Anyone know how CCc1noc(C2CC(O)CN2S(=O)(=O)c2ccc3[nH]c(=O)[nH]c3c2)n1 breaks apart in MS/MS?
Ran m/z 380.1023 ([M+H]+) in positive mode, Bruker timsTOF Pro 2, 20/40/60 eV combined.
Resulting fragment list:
-----
68.050:44 = C4H6N+
86.060:126 = C4H8NO+
105.045:252 = C6H5N2+
121.040:30 = C6H5N2O+
133.040:1000 = C7H5N2O+
149.035:263 = C7H5N2O2+
197.002:429 = C7H5N2O3S+
282.055:848 = C11H12N3O4S+
284.053:58
380.103:61 = C15H18N5O5S+
-----
Ion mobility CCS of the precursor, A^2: 187.2
